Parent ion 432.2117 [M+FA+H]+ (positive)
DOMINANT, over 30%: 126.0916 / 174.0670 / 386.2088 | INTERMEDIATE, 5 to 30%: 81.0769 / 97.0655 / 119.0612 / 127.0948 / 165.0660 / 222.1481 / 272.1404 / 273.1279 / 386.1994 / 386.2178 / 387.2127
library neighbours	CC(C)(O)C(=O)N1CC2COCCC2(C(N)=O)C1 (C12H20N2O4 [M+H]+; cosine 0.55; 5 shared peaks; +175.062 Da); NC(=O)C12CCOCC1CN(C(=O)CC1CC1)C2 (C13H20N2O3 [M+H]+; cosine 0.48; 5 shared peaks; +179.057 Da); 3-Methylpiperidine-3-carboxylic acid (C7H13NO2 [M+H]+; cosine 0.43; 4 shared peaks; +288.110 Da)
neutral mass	385.2002
formula	C21H27N3O4
rdbe	10
smiles	Cn1c(=O)oc2cc(NC(=O)C3CCC(NC(=O)C4CCCC4)CC3)ccc21
name	4-cyclopentaneamido-N-(3-methyl-2-oxo-2,3-dihydro-1,3-benzoxazol-6-yl)cyclohexane-1-carboxamide
instrument	Bruker timsTOF Pro 2
collision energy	stepped 20/40/60 eV
